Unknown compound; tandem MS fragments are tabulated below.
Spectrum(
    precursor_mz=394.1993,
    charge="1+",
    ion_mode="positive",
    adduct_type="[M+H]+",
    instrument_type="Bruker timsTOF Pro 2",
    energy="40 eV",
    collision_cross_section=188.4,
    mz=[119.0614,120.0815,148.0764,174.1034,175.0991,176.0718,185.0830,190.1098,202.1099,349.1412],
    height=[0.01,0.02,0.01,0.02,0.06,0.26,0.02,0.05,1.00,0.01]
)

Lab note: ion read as [M+H]+, so M = 394.1993 - 1.0073 = 393.1920 Da.
Elemental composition C20H23N7O2 (+1.8 ppm, RDBE 13), picked from 75 formulas within 10 ppm.
Explaining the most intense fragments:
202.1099 C10H12N5+, loss of C10H12N2O2
190.1098 C9H12N5+, loss of C11H12N2O2
176.0718 C10H10NO2+, loss of C10H14N6
175.0991 C9H11N4+, loss of C11H13N3O2
Structural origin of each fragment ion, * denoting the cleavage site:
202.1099 *Cc1c[nH]nc1C(C*)c1nnc(CC)[nH]1
176.0718 *C(=O)c1ccc(C(=O)N(C)C)cc1
Everything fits CCc1nnc(C2CN(C(=O)c3ccc(C(=O)N(C)C)cc3)Cc3c[nH]nc32)[nH]1, a C20H23N7O2 molecule.
FYI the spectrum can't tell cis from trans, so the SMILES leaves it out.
